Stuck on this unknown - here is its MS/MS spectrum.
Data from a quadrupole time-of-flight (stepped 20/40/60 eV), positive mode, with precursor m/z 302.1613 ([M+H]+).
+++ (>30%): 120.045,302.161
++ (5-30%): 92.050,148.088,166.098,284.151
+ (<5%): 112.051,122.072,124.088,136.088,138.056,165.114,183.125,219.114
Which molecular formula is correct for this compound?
C15H19N5O2
Structural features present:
amide, pyridine
Structure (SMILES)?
Cc1n[nH]c(C2CCC(CNC(=O)c3cnccc3C)O2)n1
